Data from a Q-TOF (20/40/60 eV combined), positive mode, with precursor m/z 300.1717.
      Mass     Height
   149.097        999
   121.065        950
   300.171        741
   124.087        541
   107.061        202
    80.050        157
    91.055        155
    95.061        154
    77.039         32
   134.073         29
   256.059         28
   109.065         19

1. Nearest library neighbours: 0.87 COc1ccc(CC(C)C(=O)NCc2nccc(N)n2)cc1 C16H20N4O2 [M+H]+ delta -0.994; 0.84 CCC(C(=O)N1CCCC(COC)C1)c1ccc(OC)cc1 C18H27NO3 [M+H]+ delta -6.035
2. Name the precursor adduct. [M+H]+
3. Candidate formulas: C17H21N3O2 (+3.5 ppm), C12H21F4N3O (+7.8 ppm), C14H22F5N (-9.4 ppm); 22 CHNOPSFCl formulas within 10 ppm
4. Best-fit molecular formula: C17H21N3O2
5. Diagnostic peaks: 91.055 = benzyl/tropylium, 77.039 = phenyl
6. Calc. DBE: 9
7. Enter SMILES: CCC(C(=O)N1CCc2[nH]ncc2C1)c1ccc(OC)cc1
